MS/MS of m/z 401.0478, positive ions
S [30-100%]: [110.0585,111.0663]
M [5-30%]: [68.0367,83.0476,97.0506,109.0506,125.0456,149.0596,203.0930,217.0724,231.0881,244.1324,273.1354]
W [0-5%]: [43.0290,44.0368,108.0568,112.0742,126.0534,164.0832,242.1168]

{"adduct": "[M+H]+", "formula": "C14H17IN4O2", "fragments": "273.1354 C14H17N4O2+, 244.1324 C13H16N4O+, 231.0881 C11H11N4O2+, 125.0456 C4H5N4O+, 111.0663 C4H7N4+, 110.0585 C4H6N4+, 97.0506 C3H5N4+, 83.0476 C3H5N3+", "neutral_losses": "HI (hydrogen iodide) to 273.1354", "class": "Organooxygen compounds / Ethers", "smiles": "COc1cc(C(C)C)c(Oc2cnc(N)nc2N)cc1I", "instrument": "Orbitrap ID-X", "collision_energy": "NCE 60%"}
